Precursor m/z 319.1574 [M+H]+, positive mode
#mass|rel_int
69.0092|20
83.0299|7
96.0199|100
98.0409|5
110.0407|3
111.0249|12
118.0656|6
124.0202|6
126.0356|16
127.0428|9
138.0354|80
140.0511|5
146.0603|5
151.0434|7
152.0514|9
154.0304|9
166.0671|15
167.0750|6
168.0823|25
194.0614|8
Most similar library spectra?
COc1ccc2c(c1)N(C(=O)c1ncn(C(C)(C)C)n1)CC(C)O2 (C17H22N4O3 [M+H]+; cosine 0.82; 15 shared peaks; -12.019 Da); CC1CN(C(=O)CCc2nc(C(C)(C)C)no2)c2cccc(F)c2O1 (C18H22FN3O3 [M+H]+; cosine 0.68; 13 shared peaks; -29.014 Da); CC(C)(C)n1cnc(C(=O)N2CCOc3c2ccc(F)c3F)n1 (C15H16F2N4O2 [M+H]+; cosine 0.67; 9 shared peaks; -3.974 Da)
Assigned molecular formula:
C16H19FN4O2
Deduce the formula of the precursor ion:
C16H20FN4O2+
What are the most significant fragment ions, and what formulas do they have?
194.0614 C10H9FNO2+, 168.0823 C9H11FNO+, 166.0671 C9H9FNO+, 154.0304 C7H5FNO2+, 152.0514 C8H7FNO+, 138.0354 C7H5FNO+, 126.0356 C6H5FNO+, 111.0249 C6H4FO+
Deduced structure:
CC1CN(C(=O)c2ncn(C(C)(C)C)n2)c2cccc(F)c2O1
Instrument:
Bruker timsTOF Pro 2
Energy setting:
60 eV
Collision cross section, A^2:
174.8
